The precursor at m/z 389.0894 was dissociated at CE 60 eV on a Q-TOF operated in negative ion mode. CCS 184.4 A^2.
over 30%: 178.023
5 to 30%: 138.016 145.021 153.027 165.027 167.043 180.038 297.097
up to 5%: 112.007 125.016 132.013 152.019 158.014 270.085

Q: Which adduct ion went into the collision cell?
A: [M-H]-
Q: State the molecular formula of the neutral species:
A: C18H16F2N4O2S
Q: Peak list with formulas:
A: 297.097 C16H11F2N4-; 270.085 C15H10F2N3-; 180.038 C8H4F2N3-; 178.023 C8H2F2N3-; 167.043 C8H5F2N2-; 165.027 C8H3F2N2-; 145.021 C8H2FN2-
Q: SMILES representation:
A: O=S1(=O)CCCN1c1cccc(CNc2ncnc3cc(F)c(F)cc23)c1
